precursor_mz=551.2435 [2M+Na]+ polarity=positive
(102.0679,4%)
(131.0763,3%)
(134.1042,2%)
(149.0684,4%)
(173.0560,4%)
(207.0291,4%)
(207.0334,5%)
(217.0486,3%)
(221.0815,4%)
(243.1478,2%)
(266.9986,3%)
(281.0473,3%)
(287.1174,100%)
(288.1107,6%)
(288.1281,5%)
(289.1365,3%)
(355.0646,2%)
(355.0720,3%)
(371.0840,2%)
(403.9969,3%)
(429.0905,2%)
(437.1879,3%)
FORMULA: C14H17FN2O2
FRAGMENTS: 149.0684 C6H10N2NaO+
SMILES: CC(C)(C)Cc1nnc(COc2ccccc2F)o1
NAME: 2-(2,2-dimethylpropyl)-5-[(2-fluorophenoxy)methyl]-1,3,4-oxadiazole
INSTRUMENT: Bruker timsTOF Pro 2
COLLISION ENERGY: stepped 20/40/60 eV
CCS: 226.5
